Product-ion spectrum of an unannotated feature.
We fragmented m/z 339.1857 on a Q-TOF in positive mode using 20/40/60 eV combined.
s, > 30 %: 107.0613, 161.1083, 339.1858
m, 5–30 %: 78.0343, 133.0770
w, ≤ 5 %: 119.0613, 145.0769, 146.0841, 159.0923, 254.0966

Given [M+H]+, one obtains M = 339.1857 - 1.0073 = 338.1784 Da.
Candidate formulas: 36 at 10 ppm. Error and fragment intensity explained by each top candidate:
C24H22N2 +0.4 ppm, 100%
C14H20F2N8 +1.6 ppm, 100%
C16H26N4O2S +2.3 ppm, 100%
C13H22N8O3 -9.1 ppm, 100%
Equal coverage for C16H26N4O2S and C24H22N2 in the MS/MS; the formula we report is C16H26N4O2S (+2.3 ppm, RDBE 6).
Fragments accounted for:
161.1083 C10H13N2+, loss of C6H14N2O2S
133.0770 C8H9N2+, loss of C8H18N2O2S
107.0613 C6H7N2+, loss of C10H20N2O2S
78.0343 C5H4N+, loss of C11H23N3O2S
Likely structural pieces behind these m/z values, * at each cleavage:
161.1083 *C1CCN(c2ccccn2)CC1
78.0343 *c1ccccn1
The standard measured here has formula C16H26N4O2S and structure C1CCN(S(=O)(=O)N(C)C2CCN(c3ccccn3)CC2)CC1.
